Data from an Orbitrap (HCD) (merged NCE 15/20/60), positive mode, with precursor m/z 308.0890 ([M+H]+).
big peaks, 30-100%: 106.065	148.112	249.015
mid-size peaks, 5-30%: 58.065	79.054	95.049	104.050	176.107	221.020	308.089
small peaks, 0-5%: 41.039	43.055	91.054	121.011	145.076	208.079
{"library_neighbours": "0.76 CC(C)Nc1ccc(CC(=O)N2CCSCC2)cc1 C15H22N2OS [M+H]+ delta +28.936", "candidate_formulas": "C14H9N7O2 (-0.2 ppm), C11H18NO7P (-1.2 ppm), C7H14F4N5O2P (-1.3 ppm), C14H17N3OS2 (+1.4 ppm), C10H18Cl2F3N3 (-4.1 ppm); 31 CHNOPSFCl formulas within 5 ppm", "formula": "C14H17N3OS2", "fragments": "249.015 C11H9N2OS2+, 221.020 C10H9N2S2+, 176.107 C11H14NO+, 148.112 C10H14N+, 106.065 C7H8N+, 104.050 C7H6N+, 79.054 C6H7+, 58.065 C3H8N+", "diagnostic_ions": "91.054 = benzyl/tropylium", "smiles": "Cc1nnc(SC(C(=O)NC(C)C)c2ccccc2)s1"}
